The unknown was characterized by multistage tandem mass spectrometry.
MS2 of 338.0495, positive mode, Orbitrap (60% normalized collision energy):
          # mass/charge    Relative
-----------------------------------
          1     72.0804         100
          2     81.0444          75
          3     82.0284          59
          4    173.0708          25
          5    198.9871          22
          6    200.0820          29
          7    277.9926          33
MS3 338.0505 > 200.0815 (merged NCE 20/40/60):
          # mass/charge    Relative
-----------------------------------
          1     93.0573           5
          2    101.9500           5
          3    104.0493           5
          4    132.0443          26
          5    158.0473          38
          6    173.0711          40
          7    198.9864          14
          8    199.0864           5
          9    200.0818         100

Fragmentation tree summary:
C14H17BrN3O2+ -(C3H7BrO)-> C11H10N3O+
Precursor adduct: [M+H]+
Which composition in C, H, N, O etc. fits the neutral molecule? C14H16BrN3O2
Annotated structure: CC(O)CN(C)c1cc(Oc2ccccc2Br)ncn1
